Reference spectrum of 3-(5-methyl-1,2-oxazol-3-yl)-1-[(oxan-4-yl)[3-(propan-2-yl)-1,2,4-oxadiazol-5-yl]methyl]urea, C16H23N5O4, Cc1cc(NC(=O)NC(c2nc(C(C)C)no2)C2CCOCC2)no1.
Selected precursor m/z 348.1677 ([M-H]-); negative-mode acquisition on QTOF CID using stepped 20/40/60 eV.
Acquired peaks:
ProductMz | Abundance
----- | -----
82.030 | 21
97.040 | 4
139.039 | 9
152.047 | 2
181.062 | 100
194.093 | 7
236.104 | 59
348.166 | 7
CCS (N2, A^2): 192.4
